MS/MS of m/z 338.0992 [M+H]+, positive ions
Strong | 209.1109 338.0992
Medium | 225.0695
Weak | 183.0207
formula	C15H19N3O2S2
groups	carboxylic acid, tertiary amine, piperidine, thiazole
smiles	Cc1nc(C2CCCN(Cc3nc(C(=O)O)cs3)C2)sc1C
instrument	Orbitrap ID-X
collision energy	NCE 20
